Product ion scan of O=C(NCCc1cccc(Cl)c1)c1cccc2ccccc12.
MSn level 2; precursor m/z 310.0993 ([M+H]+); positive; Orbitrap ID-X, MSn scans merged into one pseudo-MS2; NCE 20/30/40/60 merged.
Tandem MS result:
mass_to_charge: [51.023, 75.023, 77.038, 91.054, 95.049, 103.054, 115.054, 117.070, 126.046, 127.054, 128.062, 129.070, 139.031, 145.065, 155.049, 310.099]
rel: [9, 6, 17, 3, 10, 37, 4, 4, 10, 27, 3, 5, 20, 43, 100, 41]
